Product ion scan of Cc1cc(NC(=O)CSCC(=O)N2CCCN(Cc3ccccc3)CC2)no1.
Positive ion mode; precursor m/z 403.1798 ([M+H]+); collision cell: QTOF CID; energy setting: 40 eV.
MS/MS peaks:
91.055 100 C7H7+
99.056 5 C4H7N2O+
99.092 5 C5H11N2+
130.033 7 C5H8NOS+
132.049 20 C5H10NOS+
146.097 10 C10H12N+
158.064 7 C7H12NOS+
186.083 9 C8H14N2OS+
187.091 11 C8H15N2OS+
189.103 5 C11H13N2O+
189.139 8 C12H17N2+
191.155 13 C12H19N2+
247.127 5 C14H19N2S+
263.122 6 C14H19N2OS+
277.137 14 C15H21N2OS+
305.131 11 C16H21N2O2S+
